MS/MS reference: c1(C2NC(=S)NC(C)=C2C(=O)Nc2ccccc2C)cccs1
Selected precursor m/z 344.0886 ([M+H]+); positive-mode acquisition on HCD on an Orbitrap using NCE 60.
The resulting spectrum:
strong (>30%): 153.0116 111.9851 150.0371 125.0167 184.0757
medium (5-30%): 137.0055 118.0650 94.0286 202.0685 109.0106 108.0807 84.0443
